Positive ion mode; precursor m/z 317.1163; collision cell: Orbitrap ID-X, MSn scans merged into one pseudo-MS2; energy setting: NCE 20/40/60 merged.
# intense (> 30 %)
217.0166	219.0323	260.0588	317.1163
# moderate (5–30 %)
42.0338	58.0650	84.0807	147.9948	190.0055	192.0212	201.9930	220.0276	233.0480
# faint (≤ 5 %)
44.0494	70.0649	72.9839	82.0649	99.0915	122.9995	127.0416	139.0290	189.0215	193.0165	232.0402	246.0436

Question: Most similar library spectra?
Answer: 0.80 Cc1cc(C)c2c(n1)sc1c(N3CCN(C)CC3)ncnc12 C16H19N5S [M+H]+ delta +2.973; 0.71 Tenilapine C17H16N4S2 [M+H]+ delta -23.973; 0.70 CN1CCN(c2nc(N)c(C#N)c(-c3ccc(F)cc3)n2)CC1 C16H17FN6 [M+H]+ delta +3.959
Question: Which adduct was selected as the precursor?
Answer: [M+H]+
Question: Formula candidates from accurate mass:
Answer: C16H17ClN4O (-0.2 ppm), C12H26FO2PS2 (-1.8 ppm), C14H13FN6O2 (+2.0 ppm), C10H18F2N2O7 (+2.6 ppm), C13H23ClF2O2S (+4.7 ppm); 29 CHNOPSFCl formulas within 5 ppm
Question: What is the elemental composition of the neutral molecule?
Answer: C16H17ClN4O
Question: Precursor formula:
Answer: C16H18ClN4O+
Question: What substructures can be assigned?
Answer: tertiary amine; benzene ring; piperazine; furan; pyrimidine; aryl chloride
Question: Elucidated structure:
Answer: Cc1nc(N2CCN(C)CC2)c2oc3ccc(Cl)cc3c2n1
Question: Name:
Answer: H4 Receptor antagonist 1
